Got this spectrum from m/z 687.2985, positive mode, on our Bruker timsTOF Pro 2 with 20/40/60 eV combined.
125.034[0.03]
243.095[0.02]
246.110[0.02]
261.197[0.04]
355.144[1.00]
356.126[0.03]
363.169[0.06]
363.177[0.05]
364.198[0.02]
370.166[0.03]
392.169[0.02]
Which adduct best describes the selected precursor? [2M+Na]+. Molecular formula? C18H21FN2O3. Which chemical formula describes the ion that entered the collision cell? C36H42F2N4NaO6+. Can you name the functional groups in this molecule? amide; alcohol; benzene ring; piperidine; aryl fluoride. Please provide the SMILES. O=C(N1CCCC(c2nc3ccc(F)cc3o2)C1)C1(O)CCCC1.
